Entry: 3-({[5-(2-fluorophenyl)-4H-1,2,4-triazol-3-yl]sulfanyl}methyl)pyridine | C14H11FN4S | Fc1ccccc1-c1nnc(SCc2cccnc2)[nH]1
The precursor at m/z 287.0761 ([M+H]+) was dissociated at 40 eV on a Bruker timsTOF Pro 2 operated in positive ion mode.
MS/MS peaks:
INTENSE (>30%): 93.0583,124.0225,164.0628 | MODERATE (5-30%): 92.0504,122.0409,195.0268,144.0561 | FAINT (<5%): 117.0455
